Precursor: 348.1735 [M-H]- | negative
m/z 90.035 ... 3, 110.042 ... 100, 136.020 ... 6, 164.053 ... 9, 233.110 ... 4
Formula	C18H24FN3O3
Precursor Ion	C18H23FN3O3-
Fragments	233.110 C13H14FN2O-; 164.053 C9H7FNO-; 110.042 C6H5FN-
Groups	amide; tertiary amine; benzene ring; piperidine; morpholine; aryl fluoride
Name	N-(4-fluorophenyl)-1-[2-(morpholin-4-yl)-2-oxoethyl]piperidine-4-carboxamide
Smiles	O=C(Nc1ccc(F)cc1)C1CCN(CC(=O)N2CCOCC2)CC1
Instrument	Bruker timsTOF Pro 2
Collision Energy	60 eV
Ccs	190.9
